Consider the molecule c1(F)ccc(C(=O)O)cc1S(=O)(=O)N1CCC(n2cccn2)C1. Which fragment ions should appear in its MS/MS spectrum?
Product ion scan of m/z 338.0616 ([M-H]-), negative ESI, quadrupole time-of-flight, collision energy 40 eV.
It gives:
64.9706	18
67.0306	39
75.0239	8
94.0221	9
95.0304	91
110.0166	6
110.0410	7
114.0471	8
136.0862	5
141.0004	8
142.0531	16
143.0612	54
153.9966	26
157.9838	14
158.9917	27
174.0033	56
193.0770	10
200.0503	100
206.0274	34
294.0703	6
CCS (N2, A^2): 170.0
